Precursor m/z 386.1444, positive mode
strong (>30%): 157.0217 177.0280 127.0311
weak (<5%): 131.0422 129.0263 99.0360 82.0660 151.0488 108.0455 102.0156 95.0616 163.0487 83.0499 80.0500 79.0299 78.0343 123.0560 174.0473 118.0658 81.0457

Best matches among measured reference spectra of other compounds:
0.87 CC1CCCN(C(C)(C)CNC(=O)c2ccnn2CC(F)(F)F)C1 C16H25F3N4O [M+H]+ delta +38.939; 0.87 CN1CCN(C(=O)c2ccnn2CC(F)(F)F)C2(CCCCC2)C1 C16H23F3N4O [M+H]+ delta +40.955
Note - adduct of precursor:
[M+H]+
Formula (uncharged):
C16H18F3N5O3
Identify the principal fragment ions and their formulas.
177.0280 C6H4F3N2O+; 151.0488 C5H6F3N2+; 129.0263 C5H3F2N2+; 82.0660 C5H8N+
Which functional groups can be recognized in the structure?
amide; pyrazole; trifluoromethyl
What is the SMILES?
O=C(NC1(c2nc(C3CC3)no2)CCOCC1)c1ccnn1CC(F)(F)F
What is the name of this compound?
N-[4-(3-cyclopropyl-1,2,4-oxadiazol-5-yl)oxan-4-yl]-1-(2,2,2-trifluoroethyl)-1H-pyrazole-5-carboxamide
Which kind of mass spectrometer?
Bruker timsTOF Pro 2
Which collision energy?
60 eV
CCS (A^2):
180.7
